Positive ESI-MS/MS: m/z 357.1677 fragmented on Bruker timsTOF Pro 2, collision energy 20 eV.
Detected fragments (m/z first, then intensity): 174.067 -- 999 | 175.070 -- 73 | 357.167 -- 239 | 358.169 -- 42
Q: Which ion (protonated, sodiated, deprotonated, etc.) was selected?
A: [M+H]+
Q: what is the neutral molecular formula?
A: C17H20N6O3
Q: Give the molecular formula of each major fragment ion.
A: 174.067 C9H8N3O+
Q: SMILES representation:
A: Cn1cc(OC2CN(C(=O)c3cnn(C)c3-n3cccc3)CC2O)cn1
